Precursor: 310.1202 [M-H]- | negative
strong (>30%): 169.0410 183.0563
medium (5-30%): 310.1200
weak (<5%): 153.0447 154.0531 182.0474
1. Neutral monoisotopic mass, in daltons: 311.1270
2. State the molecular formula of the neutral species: C17H17N3O3
3. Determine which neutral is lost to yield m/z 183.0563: C6H9NO2
4. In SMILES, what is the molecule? N#Cc1cn(CC(=O)NCC2CCCO2)c2ccccc2c1=O
5. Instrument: Bruker timsTOF Pro 2
6. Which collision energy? stepped 20/40/60 eV
7. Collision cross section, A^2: 171.5
